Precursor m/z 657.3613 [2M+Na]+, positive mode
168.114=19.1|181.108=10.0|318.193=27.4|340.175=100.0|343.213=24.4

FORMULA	C16H23N5O2
SMILES	Cn1cc(N2CCC(NC(=O)NCC3CC=CCC3)C2=O)cn1
INSTRUMENT	Bruker timsTOF Pro 2
COLLISION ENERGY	20 eV
CCS	256.6
